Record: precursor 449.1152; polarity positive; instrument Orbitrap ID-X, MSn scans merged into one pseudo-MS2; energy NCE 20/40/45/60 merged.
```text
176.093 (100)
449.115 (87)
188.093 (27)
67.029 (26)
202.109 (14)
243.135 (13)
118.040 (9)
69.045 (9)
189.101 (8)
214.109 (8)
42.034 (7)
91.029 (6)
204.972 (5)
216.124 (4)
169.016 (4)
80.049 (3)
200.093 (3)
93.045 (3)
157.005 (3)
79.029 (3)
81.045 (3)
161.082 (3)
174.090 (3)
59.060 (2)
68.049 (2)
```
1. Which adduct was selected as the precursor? [M+H]+
2. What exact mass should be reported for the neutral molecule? 448.1084
3. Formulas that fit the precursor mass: C19H21ClN6O3S (-1.1 ppm), C12H17F5N8O3S (+3.3 ppm), C20H23ClF2O7 (-4.7 ppm); 169 CHNOPSFCl formulas within 5 ppm
4. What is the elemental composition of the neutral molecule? C19H21ClN6O3S
5. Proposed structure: N1(S(=O)(=O)c2ccc(OC)c(Cl)c2)CCN(c2cc(-n3cccn3)nc(C)n2)CC1
